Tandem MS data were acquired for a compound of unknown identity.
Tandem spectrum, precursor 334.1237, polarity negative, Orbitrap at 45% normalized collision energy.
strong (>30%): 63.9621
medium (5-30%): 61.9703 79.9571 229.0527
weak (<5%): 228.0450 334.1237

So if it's [M-H]-, the molecule itself is 334.1237 + 1.0073 = 335.1310 Da.
Got 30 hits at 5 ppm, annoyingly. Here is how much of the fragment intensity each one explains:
C8H23ClFN7O2S +1.0 ppm, 94%
C13H22FN3O4S -1.6 ppm, 100%
C16H21N3O3S +1.8 ppm, 100%
Tie-break: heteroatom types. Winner C16H21N3O3S (+1.8 ppm, RDBE 8); runner-up C13H22FN3O4S needs more element kinds.
Annotated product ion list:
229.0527 C8H11N3O3S-, loss of C8H9
79.9571 O3S-, loss of C16H20N3
63.9621 O2S-, loss of C16H20N3O
61.9703 NOS-, loss of C16H20N2O2
Suggested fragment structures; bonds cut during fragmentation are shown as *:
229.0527 *S(=O)(=O)Nc1cnn(C2CCOCC2)c1
Record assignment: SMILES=Cc1cccc(CS(=O)(=O)Nc2cnn(C3CCOCC3)c2)c1; formula=C16H21N3O3S
